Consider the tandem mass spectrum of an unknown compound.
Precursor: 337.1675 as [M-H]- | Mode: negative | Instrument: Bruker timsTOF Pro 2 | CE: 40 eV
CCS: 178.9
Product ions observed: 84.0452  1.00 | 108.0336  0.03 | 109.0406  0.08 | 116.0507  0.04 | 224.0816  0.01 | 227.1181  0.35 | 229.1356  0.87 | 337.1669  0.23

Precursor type [M-H]-; M(neutral) = 337.1675 + 1.0073 = 338.1748 Da.
40 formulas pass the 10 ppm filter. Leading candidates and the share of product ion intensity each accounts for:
C19H22N4O2 +1.5 ppm, 100%
C12H19FN10O +6.0 ppm, 100%
C15H18N10 +9.4 ppm, 99%
Parsimony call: C19H22N4O2 (+1.5 ppm, RDBE 11) beats C12H19FN10O, which covers the fragments equally but needs more heteroatom kinds.
Given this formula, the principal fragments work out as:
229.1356 C14H17N2O-, loss of C5H4N2O
227.1181 C14H15N2O-, loss of C5H6N2O
116.0507 C8H6N-, loss of C11H15N3O2
109.0406 C5H5N2O-, loss of C14H16N2O
108.0336 C5H4N2O-, loss of C14H17N2O
84.0452 C4H6NO-, loss of C15H15N3O
Solution: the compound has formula C19H22N4O2 and SMILES Cc1[nH]ncc1C(=O)N1CC(CCN2CCCC2=O)c2ccccc21.
